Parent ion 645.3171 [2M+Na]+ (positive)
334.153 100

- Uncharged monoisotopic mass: 311.1634
- Molecular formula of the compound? C18H21N3O2
- What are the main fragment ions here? 334.153 C18H21N3NaO2+
- Instrument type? Bruker timsTOF Pro 2
- Which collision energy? 40 eV
- Collision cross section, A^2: 268.7
